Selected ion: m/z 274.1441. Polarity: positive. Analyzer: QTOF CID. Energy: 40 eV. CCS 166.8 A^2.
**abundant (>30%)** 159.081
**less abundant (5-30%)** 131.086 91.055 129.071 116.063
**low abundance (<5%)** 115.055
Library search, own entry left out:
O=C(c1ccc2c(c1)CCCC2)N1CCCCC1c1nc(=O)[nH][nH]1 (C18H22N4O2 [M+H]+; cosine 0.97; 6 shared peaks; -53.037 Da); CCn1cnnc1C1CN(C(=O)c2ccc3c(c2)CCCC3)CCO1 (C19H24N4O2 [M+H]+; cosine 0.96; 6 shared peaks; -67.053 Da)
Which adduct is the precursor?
[M+H]+
Neutral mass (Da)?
273.1365
Composition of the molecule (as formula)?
C16H19NO3
Write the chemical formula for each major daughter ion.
159.081 C11H11O+, 131.086 C10H11+, 129.071 C10H9+, 116.063 C9H8+, 91.055 C7H7+
SMILES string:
O=C(O)C1CCN(C(=O)c2ccc3c(c2)CCCC3)C1
Identify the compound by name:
1-(5,6,7,8-tetrahydronaphthalene-2-carbonyl)pyrrolidine-3-carboxylic acid
